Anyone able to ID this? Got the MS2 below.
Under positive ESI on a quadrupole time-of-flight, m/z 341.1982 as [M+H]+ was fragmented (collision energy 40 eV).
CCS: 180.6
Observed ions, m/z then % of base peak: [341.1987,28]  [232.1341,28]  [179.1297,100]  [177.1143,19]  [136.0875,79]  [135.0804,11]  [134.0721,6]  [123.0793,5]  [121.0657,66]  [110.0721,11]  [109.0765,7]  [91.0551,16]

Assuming [M+H]+, what neutral mass results? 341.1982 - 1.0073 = 340.1909 Da.
formula_candidates=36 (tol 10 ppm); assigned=C19H24N4O2; error=+2.9 ppm; rdbe=10
Explaining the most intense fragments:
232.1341 C14H18NO2+, loss of C5H7N3
179.1297 C9H15N4+, loss of C10H10O2
177.1143 C9H13N4+, loss of C10H12O2
136.0875 C7H10N3+, loss of C12H15NO2
135.0804 C9H11O+, loss of C10H14N4O
121.0657 C8H9O+, loss of C11H16N4O
91.0551 C7H7+, loss of C12H18N4O2; benzyl/tropylium
Correct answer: c1ccc(OC)c(CCC(=O)N2CCN(c3ccnc(C)n3)CC2)c1 with formula C19H24N4O2
